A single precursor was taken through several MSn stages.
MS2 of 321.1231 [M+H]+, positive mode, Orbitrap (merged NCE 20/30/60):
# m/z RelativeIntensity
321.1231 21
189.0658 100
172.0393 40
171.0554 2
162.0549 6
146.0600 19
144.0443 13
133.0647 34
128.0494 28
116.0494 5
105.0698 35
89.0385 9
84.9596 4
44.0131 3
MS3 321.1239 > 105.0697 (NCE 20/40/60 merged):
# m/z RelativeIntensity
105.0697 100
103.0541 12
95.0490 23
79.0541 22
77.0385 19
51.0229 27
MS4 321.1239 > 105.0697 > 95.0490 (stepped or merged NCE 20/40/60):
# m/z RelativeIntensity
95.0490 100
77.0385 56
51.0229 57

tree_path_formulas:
C19H17N2O3+ -(C11H8N2O3)-> C8H9+
FORMULA	C19H16N2O3
SMILES	CC1Oc2ccccc2C1NC(=O)c1c[nH]c(=O)c2ccccc12
